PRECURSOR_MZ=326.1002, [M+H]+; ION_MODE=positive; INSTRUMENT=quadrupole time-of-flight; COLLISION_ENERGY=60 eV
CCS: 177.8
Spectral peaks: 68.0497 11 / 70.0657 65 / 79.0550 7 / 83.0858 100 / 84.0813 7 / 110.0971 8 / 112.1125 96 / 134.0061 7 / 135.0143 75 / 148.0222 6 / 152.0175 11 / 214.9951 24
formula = C14H19N3O2S2
smiles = S(=O)(=O)(NC1CCNCC1(C)C)c1cnc2ccsc2c1
